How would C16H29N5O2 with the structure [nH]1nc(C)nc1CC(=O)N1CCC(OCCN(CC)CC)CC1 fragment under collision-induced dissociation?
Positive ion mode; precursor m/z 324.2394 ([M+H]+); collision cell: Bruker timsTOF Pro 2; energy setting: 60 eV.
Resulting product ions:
strong (>30%): 84.0815 [C5H10N+] 96.0560 [C4H6N3+] 100.1129 [C6H14N+] 124.0511 [C5H6N3O+]
medium (5-30%): 72.0815 [C4H10N+] 118.1232 [C6H16NO+]
CCS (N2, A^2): 170.7
